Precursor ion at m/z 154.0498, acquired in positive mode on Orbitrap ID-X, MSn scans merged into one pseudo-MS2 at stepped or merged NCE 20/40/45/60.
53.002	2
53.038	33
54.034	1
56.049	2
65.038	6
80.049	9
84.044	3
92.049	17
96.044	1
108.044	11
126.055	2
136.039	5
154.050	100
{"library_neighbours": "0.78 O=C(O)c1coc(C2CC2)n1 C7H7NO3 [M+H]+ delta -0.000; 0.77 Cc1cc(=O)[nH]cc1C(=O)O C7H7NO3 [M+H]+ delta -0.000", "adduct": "[M+H]+", "candidate_formulas": "C7H7NO3 (-0.5 ppm), C5H9F2NS (+1.0 ppm)", "formula": "C7H7NO3", "precursor_ion": "C7H8NO3+", "smiles": "Cc1c[nH]cc(C(=O)O)c1=O"}
